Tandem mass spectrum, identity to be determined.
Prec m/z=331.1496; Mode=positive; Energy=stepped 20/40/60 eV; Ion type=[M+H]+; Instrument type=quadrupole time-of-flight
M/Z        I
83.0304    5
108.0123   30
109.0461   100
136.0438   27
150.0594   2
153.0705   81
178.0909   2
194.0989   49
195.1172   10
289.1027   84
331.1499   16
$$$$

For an [M+H]+ ion, the uncharged species has mass 331.1496 - 1.0073 = 330.1423 Da.
56 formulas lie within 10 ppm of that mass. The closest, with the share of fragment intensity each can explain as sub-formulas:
C10H18F4N6O2 -1.3 ppm, 79%
C13H17F3N6O +2.2 ppm, 100%
C15H23FN2O3S +3.0 ppm, 98%
C13H20F2N6S -4.5 ppm, 79%
C16H16F2N6 +5.7 ppm, 87%
Candidates C15H23FN2O3S and C13H17F3N6O share identical fragment coverage; final call C15H23FN2O3S (+3.0 ppm, RDBE 5).
My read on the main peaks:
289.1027 C12H18FN2O3S+, loss of propene (C3H6)
136.0438 C4H10NO2S+, loss of C11H14FNO
109.0461 C7H6F+, loss of C8H18N2O3S; fluorobenzyl
108.0123 C2H6NO2S+, loss of C13H18FNO
Substructure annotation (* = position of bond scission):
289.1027 *N(CCCNC(=O)Cc1ccc(F)cc1)S(C)(=O)=O
136.0438 *N(C(C)C)S(C)(=O)=O
109.0461 *Cc1ccc(F)cc1
108.0123 *CN(*)S(C)(=O)=O
Candidate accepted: CC(C)N(CCCNC(=O)Cc1ccc(F)cc1)S(C)(=O)=O, C15H23FN2O3S.
